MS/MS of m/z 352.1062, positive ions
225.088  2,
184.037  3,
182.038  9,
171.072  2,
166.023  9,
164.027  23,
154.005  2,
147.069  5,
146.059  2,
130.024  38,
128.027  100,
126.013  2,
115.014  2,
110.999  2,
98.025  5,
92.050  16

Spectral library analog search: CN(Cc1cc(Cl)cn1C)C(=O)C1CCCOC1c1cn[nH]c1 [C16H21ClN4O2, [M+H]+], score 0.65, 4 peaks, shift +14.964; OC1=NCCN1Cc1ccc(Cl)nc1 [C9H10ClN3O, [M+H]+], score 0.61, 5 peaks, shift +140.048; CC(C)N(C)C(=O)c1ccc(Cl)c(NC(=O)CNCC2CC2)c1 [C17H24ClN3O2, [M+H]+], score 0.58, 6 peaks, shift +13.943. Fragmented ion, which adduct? [M+H]+. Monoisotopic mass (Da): 351.0986. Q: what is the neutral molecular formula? C16H18ClN3O4. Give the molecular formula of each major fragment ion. 182.038 C9H9ClNO+; 164.027 C9H7ClN+; 128.027 C6H7ClN+; 98.025 C4H4NO2+; 92.050 C6H6N+. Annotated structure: CCCCN1C(=O)C(=O)N(CCC(=O)Nc2ccccc2Cl)C1=O. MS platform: Bruker timsTOF Pro 2. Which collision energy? 40 eV. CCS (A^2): 185.4.
